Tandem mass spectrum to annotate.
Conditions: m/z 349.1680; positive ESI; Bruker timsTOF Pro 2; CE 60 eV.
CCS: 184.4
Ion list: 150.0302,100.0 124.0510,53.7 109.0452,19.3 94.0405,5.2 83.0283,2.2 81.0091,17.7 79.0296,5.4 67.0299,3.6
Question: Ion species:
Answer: [M+H]+
Question: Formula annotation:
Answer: C17H21FN4O3
Question: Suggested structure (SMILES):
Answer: COC(=O)c1cc(NC(=O)NCC(C)(C)c2ccccc2F)n(C)n1
